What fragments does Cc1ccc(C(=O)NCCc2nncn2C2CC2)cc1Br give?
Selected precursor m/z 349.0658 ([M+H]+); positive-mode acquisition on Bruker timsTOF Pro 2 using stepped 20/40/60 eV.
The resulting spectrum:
89.0387 : 8 C7H5+
90.0465 : 16 C7H6+
96.0557 : 3 C4H6N3+
108.0555 : 2 C5H6N3+
136.0875 : 100 C7H10N3+
168.9655 : 21 C7H6Br+
196.9601 : 28 C8H6BrO+
331.0566 : 5 C15H16BrN4+
349.0662 : 41 C15H18BrN4O+
Collision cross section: 177.9
